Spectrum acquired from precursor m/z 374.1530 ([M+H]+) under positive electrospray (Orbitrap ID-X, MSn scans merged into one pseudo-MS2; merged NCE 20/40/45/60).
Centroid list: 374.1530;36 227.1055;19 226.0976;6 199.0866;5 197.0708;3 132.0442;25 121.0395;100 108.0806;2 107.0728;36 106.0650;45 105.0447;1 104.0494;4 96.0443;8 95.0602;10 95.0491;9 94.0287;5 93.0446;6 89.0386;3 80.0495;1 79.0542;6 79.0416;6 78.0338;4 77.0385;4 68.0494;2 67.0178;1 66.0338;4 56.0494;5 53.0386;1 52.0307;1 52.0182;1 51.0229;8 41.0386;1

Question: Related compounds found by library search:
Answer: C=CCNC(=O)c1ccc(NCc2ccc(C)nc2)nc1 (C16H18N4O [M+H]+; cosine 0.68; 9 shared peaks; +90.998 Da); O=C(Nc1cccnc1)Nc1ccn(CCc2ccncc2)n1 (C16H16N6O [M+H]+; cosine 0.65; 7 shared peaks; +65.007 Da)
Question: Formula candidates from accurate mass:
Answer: C19H23N3O3S (-0.8 ppm), C11H25ClFN7O2S (-1.5 ppm), C14H23F4N3O2S (+2.7 ppm); 40 CHNOPSFCl formulas within 5 ppm
Question: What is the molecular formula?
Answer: C19H23N3O3S
Question: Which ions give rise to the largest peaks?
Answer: 226.0976 C13H12N3O+; 132.0442 C8H6NO+; 121.0395 C6H5N2O+; 107.0728 C7H9N+; 106.0650 C7H8N+; 95.0602 C5H7N2+; 93.0446 C5H5N2+; 79.0542 C6H7+
Question: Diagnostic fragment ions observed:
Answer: 77.0385 = phenyl
Question: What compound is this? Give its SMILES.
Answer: C1(S(=O)(=O)Cc2cccc(NC(=O)Nc3cccnc3)c2)CCCCC1
